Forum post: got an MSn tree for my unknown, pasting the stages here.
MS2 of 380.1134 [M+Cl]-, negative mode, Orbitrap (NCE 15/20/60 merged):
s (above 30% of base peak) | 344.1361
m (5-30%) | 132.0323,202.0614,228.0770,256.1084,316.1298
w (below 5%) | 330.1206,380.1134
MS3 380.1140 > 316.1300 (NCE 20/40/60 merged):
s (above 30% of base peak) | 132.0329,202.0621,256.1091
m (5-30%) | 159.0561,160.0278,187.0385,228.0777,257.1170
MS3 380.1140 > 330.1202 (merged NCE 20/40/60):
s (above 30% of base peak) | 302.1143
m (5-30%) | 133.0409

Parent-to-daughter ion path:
C16H19ClN5O4- -(CH3Cl)-> C15H16N5O4-
{"formula": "C16H19N5O4", "smiles": "COc1ccc(C(=O)NC2CCC(C(=O)O)CC2)cc1-n1cnnn1"}
